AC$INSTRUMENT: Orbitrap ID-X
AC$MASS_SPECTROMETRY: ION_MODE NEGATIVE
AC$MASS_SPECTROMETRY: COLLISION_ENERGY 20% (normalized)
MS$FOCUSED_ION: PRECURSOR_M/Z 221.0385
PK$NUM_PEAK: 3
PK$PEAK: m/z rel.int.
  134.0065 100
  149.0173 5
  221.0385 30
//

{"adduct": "[M-H]-", "formula": "C10H10N2O2S", "fragments": "149.0173 C7H5N2S-", "smiles": "Cc1nc(-c2cc(C(=O)O)n(C)c2)cs1"}
